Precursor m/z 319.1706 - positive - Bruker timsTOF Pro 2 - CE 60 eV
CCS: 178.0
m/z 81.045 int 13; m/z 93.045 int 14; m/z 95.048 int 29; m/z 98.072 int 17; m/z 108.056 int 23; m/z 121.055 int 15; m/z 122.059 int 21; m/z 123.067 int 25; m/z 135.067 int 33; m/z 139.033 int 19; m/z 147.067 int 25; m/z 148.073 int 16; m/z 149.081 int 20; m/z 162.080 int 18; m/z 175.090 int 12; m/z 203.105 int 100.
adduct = [M+H]+
candidate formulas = C15H22N6S (+2.1 ppm), C14H24ClFN4O (+3.3 ppm), C11H22N6O5 (-5.8 ppm), C14H26N2O4S (+6.3 ppm), C17H23ClN4 (+6.9 ppm); 30 CHNOPSFCl formulas within 10 ppm
formula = C15H22N6S
fragments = 203.105 C9H11N6+, 108.056 C5H6N3+, 98.072 C4H8N3+, 95.048 C4H5N3+, 81.045 C4H5N2+
smiles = Cc1cc(N)n(-c2cc(N3CCSC(C(C)C)C3)ncn2)n1
